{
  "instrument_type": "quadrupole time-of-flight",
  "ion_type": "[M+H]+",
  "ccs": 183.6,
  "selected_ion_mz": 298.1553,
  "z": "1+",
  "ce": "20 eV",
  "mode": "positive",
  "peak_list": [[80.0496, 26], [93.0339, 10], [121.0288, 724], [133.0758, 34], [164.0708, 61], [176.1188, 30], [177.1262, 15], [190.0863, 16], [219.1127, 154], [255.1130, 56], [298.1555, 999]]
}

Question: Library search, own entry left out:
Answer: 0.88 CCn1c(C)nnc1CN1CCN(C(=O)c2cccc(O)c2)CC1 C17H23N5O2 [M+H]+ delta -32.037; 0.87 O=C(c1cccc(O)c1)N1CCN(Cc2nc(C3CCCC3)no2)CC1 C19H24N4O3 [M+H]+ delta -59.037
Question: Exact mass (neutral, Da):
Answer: 297.1477
Question: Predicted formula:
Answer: C17H19N3O2
Question: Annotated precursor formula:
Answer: C17H20N3O2+
Question: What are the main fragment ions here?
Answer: 255.1130 C15H15N2O2+; 219.1127 C12H15N2O2+; 164.0708 C9H10NO2+; 133.0758 C8H9N2+; 121.0288 C7H5O2+
Question: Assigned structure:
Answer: C1CN(Cc2ccncc2)CCN1C(=O)c1cccc(O)c1
Question: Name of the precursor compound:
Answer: 3-{4-[(pyridin-4-yl)methyl]piperazine-1-carbonyl}phenol
